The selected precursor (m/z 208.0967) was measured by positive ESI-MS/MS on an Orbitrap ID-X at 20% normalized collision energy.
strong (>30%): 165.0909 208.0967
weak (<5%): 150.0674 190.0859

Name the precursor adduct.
[M+H]+
Neutral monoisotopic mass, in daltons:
207.0895
Possible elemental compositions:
C9H15F2NS (+0.5 ppm), C11H13NO3 (-0.6 ppm), C6H14ClN5O (+3.6 ppm), C5H14N5O2P (+4.4 ppm)
Chemical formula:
C11H13NO3
Formula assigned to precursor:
C11H14NO3+
List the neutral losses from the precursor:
CHNO (isocyanic acid) to 165.0909
Which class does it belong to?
Isoquinolines and derivatives
Where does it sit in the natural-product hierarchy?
Alkaloids / Pseudoalkaloids / Isoindole alkaloids
Functional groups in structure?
lactam, methoxy, benzene ring
Exam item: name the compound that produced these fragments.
Corydaldine
Proposed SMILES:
C1Cc2cc(OC)c(OC)cc2C(=O)N1
Known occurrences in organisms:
Aristolochia littoralis, Aristolochia elegans
